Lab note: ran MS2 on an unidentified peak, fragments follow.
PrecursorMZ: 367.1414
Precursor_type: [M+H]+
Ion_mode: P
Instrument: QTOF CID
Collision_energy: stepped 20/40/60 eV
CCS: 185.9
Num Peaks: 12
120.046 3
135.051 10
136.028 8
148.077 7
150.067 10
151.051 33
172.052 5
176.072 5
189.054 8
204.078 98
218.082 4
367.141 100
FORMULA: C19H18N4O4
SMILES: c1ccc2c(c1)OC(C)C(=O)N2CCc1nc(-c2ccc(OC)nc2)no1
